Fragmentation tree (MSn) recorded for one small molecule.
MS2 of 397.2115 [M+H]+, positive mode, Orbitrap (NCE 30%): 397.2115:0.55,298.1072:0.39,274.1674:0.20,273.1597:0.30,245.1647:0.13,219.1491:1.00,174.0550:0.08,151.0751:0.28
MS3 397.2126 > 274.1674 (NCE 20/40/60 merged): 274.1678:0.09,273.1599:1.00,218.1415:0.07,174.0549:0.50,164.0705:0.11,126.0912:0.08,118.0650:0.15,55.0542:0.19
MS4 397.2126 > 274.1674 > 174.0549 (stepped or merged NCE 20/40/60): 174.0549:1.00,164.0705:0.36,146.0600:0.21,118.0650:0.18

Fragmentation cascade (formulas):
C23H29N2O4+ -(C7H7O2)-> C16H22N2O2+ -(C6H14N)-> C10H8NO2+
{"formula": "C23H28N2O4", "smiles": "COc1ccccc1OC(C)C(=O)Nc1cccc(C(=O)N2CCC(C)CC2)c1"}
